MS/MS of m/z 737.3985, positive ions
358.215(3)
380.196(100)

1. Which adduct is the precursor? [2M+Na]+
2. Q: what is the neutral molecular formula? C20H27N3O3
3. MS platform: Bruker timsTOF Pro 2
4. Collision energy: 20 eV
5. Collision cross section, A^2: 253.4
